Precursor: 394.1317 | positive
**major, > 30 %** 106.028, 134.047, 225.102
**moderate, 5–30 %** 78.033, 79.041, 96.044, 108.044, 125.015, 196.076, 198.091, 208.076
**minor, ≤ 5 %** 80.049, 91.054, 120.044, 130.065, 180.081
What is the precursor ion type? [M+H]+. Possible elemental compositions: C22H20ClN3O2 (0.0 ppm), C10H25FN5O6PS (-0.8 ppm), C13H24N5O5PS (+2.2 ppm), C13H29Cl2N3O4S (-2.9 ppm); 67 CHNOPSFCl formulas within 5 ppm. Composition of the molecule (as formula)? C22H20ClN3O2. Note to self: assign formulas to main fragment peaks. 225.102 C14H13N2O+, 125.015 C7H6Cl+, 106.028 C6H4NO+, 79.041 C5H5N+, 78.033 C5H4N+. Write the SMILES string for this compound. O=C(NC(Cc1ccccc1)C(=O)NCc1ccccc1Cl)c1cccnc1. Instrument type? Orbitrap ID-X. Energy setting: NCE 60%.
